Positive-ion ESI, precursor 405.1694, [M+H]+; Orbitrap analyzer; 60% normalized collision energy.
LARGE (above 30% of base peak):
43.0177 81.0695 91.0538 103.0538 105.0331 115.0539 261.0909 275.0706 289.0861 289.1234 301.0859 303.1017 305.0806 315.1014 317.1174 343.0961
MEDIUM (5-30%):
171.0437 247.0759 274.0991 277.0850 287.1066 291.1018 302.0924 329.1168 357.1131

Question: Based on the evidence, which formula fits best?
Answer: C25H24O5
Question: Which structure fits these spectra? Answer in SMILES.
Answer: CCC(C)C(=O)c1c2c(c3oc(=O)cc(-c4ccccc4)c3c1O)C=CC(C)(C)O2
Question: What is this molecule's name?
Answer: MAB5
Question: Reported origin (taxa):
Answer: Mammea punctata, Mammea africana, Mammea siamensis
